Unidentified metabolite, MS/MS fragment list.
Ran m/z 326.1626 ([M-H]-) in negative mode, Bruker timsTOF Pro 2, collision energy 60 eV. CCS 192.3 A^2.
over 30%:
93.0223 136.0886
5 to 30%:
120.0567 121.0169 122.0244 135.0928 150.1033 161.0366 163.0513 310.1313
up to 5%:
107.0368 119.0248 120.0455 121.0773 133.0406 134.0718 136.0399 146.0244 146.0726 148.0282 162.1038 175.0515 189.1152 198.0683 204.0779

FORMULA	C17H21N5O2
GROUPS	amide, aniline nitrogen, pyridine, piperazine, pyrimidine
SMILES	CC(C)c1nccc(N2CCN(C(=O)c3ccc(=O)[nH]c3)CC2)n1
NAME	5-{4-[2-(propan-2-yl)pyrimidin-4-yl]piperazine-1-carbonyl}-1,2-dihydropyridin-2-one
